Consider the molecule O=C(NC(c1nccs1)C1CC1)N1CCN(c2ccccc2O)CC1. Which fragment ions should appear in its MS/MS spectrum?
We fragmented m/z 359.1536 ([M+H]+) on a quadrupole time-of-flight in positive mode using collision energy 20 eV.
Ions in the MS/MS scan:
strong (>30%): 138.038 [C7H8NS+] 179.119 [C10H15N2O+] 181.044 [C8H9N2OS+]
medium (5-30%): 359.155 [C18H23N4O2S+]
weak (<5%): 136.022 [C7H6NS+]
